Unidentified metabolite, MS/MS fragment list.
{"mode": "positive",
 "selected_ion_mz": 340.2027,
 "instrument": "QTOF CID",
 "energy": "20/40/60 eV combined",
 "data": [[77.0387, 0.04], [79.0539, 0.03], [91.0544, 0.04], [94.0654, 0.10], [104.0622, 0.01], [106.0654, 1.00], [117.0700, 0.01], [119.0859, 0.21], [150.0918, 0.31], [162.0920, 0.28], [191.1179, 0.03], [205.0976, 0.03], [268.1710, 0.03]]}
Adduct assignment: [M+H]+. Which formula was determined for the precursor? C20H26N3O2+. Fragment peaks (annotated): 162.0920 C10H12NO+, 150.0918 C9H12NO+, 119.0859 C9H11+, 106.0654 C7H8N+, 94.0654 C6H8N+, 91.0544 C7H7+, 77.0387 C6H5+. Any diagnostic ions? 91.0544 = benzyl/tropylium; 77.0387 = phenyl. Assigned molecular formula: C20H25N3O2. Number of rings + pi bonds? 10. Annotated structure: CCNC(=O)c1ccc(CNC(=O)NCc2ccc(CC)cc2)cc1.
